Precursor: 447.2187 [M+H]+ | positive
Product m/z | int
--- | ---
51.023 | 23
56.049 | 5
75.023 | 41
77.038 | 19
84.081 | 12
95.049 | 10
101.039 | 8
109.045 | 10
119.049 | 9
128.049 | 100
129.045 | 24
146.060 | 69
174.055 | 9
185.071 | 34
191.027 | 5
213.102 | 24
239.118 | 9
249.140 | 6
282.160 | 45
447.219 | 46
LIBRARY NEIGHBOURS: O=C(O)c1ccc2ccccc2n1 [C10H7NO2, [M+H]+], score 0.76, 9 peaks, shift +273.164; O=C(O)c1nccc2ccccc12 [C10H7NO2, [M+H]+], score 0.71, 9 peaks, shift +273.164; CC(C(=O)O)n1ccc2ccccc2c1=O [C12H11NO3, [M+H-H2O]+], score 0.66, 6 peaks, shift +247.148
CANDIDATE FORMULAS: C26H27FN4O2 (-0.9 ppm), C29H26N4O (+1.7 ppm), C18H39O8PS (+2.5 ppm), C19H33F3O8 (-3.0 ppm), C16H37Cl2N6O2P (+4.8 ppm); 80 CHNOPSFCl formulas within 5 ppm
FORMULA: C26H27FN4O2
DIAGNOSTIC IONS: 109.045 = fluorobenzyl, 77.038 = phenyl
NAME: 1-[(4-FLUOROPHENYL)METHYL]-3-[4-(ISOQUINOLINE-1-CARBONYL)-1,4-DIAZEPAN-1-YL]PYRROLIDIN-2-ONE
SMILES: O=C(c1nccc2ccccc12)N1CCCN(C2CCN(Cc3ccc(F)cc3)C2=O)CC1
INSTRUMENT: Orbitrap ID-X, MSn scans merged into one pseudo-MS2
COLLISION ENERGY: NCE 20/40/45/60 merged
